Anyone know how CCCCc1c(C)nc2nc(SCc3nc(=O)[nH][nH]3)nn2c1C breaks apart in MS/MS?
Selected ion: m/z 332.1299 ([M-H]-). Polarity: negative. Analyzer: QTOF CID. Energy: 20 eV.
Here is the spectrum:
[235.1027, 100%] [203.1316, 6%] [96.0201, 35%]
